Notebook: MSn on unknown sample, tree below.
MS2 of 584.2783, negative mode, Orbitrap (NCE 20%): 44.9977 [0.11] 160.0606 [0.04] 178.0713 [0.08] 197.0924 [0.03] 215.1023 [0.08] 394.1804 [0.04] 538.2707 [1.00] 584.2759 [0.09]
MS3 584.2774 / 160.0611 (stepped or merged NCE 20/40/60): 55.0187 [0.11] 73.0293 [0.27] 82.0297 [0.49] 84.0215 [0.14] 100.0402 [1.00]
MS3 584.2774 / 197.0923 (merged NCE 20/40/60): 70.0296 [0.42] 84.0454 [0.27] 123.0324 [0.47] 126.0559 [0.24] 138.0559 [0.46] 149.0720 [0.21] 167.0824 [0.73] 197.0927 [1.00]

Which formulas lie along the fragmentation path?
C22H42N5O13-, minus C16H32N4O9 gives C6H10NO4-
C22H42N5O13-, minus C13H29N3O10 gives C9H13N2O3-
{"adduct": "[M+HCOO]-", "formula": "C21H41N5O11", "np_class": "Carbohydrates; Polyols", "name": "apramycin", "smiles": "CNC1C(OC2OC(CO)C(N)C(O)C2O)OC2CC(N)C(OC3C(N)CC(N)C(O)C3O)OC2C1O"}
